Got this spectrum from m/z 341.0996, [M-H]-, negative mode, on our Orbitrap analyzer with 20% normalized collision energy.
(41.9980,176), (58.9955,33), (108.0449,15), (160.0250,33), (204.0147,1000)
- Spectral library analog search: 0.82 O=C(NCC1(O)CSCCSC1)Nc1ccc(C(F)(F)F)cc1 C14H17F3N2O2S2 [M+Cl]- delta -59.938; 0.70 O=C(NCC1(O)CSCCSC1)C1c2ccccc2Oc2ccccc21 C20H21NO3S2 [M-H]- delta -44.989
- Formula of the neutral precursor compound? C15H22N2O3S2
- Assigned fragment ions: 58.9955 C2H3S-; 41.9980 CNO-
- Candidate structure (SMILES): S1CCSCC(O)(CNC(=O)Nc2ccccc2OCC)C1
